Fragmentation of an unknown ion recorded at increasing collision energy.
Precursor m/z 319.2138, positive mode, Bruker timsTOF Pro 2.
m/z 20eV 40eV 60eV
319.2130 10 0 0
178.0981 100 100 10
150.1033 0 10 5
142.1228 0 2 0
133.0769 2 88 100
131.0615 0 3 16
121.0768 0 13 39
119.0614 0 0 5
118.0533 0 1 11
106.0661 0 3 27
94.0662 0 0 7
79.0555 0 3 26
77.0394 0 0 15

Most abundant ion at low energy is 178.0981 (C9H12N3O+); at high energy it is 133.0769 (C8H9N2+).
Question: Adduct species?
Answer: [M+H]+
Question: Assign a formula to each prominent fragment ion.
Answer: 178.0981 C9H12N3O+, 150.1033 C8H12N3+, 133.0769 C8H9N2+, 131.0615 C8H7N2+, 121.0768 C7H9N2+, 118.0533 C7H6N2+, 106.0661 C7H8N+, 79.0555 C6H7+
Question: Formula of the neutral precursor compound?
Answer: C17H26N4O2
Question: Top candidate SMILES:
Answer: CC1CCC(C(=O)NC2CCCc3cn(CC(N)=O)nc32)CC1
